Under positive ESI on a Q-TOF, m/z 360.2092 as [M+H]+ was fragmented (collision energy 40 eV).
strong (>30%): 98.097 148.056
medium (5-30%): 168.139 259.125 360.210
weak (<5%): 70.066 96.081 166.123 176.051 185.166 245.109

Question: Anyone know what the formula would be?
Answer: C20H26FN3O2
Question: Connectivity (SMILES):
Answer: O=C(Cc1c[nH]c2ccc(F)cc12)NC1CCN(CC2CCOC2)CC1
